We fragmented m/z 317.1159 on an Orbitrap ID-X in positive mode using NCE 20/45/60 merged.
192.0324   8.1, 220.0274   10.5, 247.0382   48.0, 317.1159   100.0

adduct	[M+H]+
formula	C16H17ClN4O
fragments	247.0382 C11H8ClN4O+
smiles	CC(C)CCn1cnc2c(cnn2-c2cccc(Cl)c2)c1=O
